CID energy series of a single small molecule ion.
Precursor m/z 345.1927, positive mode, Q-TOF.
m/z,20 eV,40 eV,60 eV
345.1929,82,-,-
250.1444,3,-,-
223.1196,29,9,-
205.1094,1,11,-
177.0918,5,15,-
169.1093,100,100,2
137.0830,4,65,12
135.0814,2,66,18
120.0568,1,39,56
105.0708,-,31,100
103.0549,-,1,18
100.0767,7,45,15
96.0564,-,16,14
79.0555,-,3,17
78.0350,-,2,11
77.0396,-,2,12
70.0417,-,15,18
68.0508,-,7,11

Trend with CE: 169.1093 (C7H13N4O+) dominant early, 105.0708 (C8H9+) dominant late.
Which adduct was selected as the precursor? [M+H]+. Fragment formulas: 223.1196 C10H15N4O2+, 205.1094 C10H13N4O+, 177.0918 C11H13O2+, 169.1093 C7H13N4O+, 137.0830 C6H9N4+, 135.0814 C9H11O+, 120.0568 C6H6N3+, 105.0708 C8H9+. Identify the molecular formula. C18H24N4O3. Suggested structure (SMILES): [nH]1ncnc1C1CC(OC)CN1C(=O)CCOc1ccc(C)cc1C.
